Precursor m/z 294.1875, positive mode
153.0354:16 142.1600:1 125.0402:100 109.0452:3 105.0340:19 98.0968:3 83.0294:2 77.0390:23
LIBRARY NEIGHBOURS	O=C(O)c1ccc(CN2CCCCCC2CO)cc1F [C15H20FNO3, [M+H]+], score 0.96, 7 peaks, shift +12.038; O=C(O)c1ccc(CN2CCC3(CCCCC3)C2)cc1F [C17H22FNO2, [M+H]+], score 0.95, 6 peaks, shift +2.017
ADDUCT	[M+H]+
NEUTRAL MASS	293.1791
CANDIDATE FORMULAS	C10H24FN7S (+1.5 ppm), C17H27NOS (-3.8 ppm), C17H24FNO2 (+3.8 ppm); 11 CHNOPSFCl formulas within 10 ppm
FORMULA	C17H24FNO2
RDBE	6
NAME	2-fluoro-4-{[4-methyl-4-(propan-2-yl)piperidin-1-yl]methyl}benzoic acid
SMILES	CC(C)C1(C)CCN(Cc2ccc(C(=O)O)c(F)c2)CC1
INSTRUMENT	Bruker timsTOF Pro 2
COLLISION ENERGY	60 eV
CCS	176.4
